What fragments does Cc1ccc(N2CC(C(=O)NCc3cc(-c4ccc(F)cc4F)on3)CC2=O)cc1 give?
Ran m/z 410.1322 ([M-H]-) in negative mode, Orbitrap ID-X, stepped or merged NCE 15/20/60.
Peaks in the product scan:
180.0258 100
291.0578 93
65.9979 75 "C3NO-"
160.0195 37
138.0153 10
113.0202 7 "C6H3F2-"
410.1325 3
132.0247 3 "C8H3FN-"
93.0141 2 "C6H2F-"
